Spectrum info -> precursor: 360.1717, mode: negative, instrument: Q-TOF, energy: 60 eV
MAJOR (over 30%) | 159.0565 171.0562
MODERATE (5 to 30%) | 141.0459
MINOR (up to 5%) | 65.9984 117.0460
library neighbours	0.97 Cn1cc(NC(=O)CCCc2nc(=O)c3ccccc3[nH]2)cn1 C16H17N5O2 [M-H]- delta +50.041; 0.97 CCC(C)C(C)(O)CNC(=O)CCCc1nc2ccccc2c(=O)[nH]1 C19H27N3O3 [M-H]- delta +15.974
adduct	[M-H]-
candidate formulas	C22H23N3O2 (-0.1 ppm), C20H22F3N3 (+6.6 ppm), C17H29FNO4P (-7.9 ppm); 55 CHNOPSFCl formulas within 10 ppm
formula	C22H23N3O2
fragments	171.0562 C10H7N2O-; 159.0565 C9H7N2O-; 141.0459 C9H5N2-
rdbe	13
name	4-(4-oxo-3,4-dihydroquinazolin-2-yl)-N-(1,2,3,4-tetrahydronaphthalen-1-yl)butanamide
smiles	O=C(CCCc1nc2ccccc2c(=O)[nH]1)NC1CCCc2ccccc21
